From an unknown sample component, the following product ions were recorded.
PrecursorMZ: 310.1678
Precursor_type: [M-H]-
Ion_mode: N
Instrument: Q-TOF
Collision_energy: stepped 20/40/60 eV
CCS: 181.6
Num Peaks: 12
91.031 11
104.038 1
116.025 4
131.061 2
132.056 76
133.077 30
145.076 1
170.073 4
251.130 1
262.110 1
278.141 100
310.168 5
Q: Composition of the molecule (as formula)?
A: C17H21N5O
Q: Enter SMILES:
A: COC1CC(c2nc(C)c(C)[nH]2)N(c2ccc(C#N)c(C)n2)C1
